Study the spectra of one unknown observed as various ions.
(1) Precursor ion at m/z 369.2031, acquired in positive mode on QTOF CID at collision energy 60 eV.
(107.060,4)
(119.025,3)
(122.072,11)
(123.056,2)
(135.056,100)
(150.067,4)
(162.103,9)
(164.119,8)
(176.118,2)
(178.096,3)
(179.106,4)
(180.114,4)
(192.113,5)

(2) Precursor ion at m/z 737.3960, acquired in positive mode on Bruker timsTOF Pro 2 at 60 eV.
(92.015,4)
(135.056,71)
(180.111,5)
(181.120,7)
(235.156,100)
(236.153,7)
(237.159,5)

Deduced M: 368.1958 from 369.2031 as [M+H]+, 368.1944 from 737.3960 as [2M+H]+.
Q: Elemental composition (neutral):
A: C19H24N6O2
Q: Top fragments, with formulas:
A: from the [M+H]+ precursor, 192.113 C10H14N3O+, 164.119 C9H14N3+, 162.103 C9H12N3+, 135.056 C7H7N2O+, 122.072 C6H8N3+
Q: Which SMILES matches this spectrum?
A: Cc1ccc(NC(=O)N2CCOC(c3ccnc(N4CCCC4)n3)C2)cn1
